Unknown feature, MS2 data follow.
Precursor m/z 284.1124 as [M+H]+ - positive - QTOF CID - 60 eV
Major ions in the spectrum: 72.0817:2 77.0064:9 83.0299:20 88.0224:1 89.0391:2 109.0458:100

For [M+H]+ the neutral molecule weighs 284.1124 - 1.0073 = 283.1051.
formula_candidates=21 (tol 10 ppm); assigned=C14H18FNO2S; error=+3.2 ppm; rdbe=6
Fragments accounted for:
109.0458 C7H6F+, loss of C7H13NO2S; fluorobenzyl
77.0064 C2H5OS+, loss of C12H14FNO
Product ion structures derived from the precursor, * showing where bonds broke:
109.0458 *Cc1cccc(F)c1
77.0064 *CCS(*)=O
In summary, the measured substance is CC1(C)CN(C(=O)Cc2cccc(F)c2)CCS1=O, of composition C14H18FNO2S.
